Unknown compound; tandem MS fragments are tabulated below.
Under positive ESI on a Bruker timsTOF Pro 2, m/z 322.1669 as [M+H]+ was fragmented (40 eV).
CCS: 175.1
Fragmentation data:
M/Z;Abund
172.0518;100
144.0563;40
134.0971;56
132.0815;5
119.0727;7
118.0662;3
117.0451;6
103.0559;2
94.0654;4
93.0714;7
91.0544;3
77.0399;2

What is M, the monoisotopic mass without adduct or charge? 321.1590. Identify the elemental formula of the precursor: C18H20N5O+. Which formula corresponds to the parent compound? C18H19N5O. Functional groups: amide; benzene ring; pyrrolidine. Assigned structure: Cn1cccc1C1CCCN1C(=O)c1ccc(-c2ncn[nH]2)cc1. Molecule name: 5-{4-[2-(1-methyl-1H-pyrrol-2-yl)pyrrolidine-1-carbonyl]phenyl}-1H-1,2,4-triazole.
